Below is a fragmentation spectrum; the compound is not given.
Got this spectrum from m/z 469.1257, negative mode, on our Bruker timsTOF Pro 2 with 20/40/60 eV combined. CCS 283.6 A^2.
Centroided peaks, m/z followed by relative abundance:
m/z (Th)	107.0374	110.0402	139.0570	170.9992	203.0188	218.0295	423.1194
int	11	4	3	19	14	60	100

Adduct [M+HCOO]- -> M = 469.1257 - 44.9982 = 424.1275 Da
formula_candidates=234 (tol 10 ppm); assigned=C20H22F2N2O4S; error=+1.6 ppm; rdbe=10
Product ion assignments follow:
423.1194 C20H21F2N2O4S-, loss of formic acid from the adduct (CH2O2)
218.0295 C8H9FNO3S-, loss of C13H14FNO3
203.0188 C8H8FO3S-, loss of C13H15FN2O3
110.0402 C6H5FN-, loss of C15H18FNO6S
107.0374 C6H5NO-, loss of C15H18F2NO5S
The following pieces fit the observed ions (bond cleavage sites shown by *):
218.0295 *N(*)S(=O)(=O)c1ccc(OCCF)cc1
203.0188 *S(=O)(=O)c1ccc(OCCF)cc1
110.0402 *Nc1ccc(F)cc1
Conclusion: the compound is O=C(Nc1ccc(F)cc1)C1CCN(S(=O)(=O)c2ccc(OCCF)cc2)CC1, formula C20H22F2N2O4S.
